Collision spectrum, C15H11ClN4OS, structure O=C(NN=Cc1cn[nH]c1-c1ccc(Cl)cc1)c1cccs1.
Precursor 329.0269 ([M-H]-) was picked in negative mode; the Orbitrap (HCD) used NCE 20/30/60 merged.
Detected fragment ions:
41.998	28
65.014	17
82.995	3
107.050	20
150.996	12
166.040	6
177.022	13
192.023	2
202.017	55
204.032	4
245.023	10
329.026	100
